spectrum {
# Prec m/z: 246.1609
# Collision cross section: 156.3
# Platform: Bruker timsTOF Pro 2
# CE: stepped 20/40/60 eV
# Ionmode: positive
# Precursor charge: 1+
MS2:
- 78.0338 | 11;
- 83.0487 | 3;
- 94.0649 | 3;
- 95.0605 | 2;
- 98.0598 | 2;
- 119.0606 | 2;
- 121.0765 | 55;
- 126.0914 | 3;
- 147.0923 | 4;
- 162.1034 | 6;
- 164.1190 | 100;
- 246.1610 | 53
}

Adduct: [M+H]+
Formula: C14H19N3O
Smiles: C(=O)(C1CCC1)N1CCN(c2ccccn2)CC1
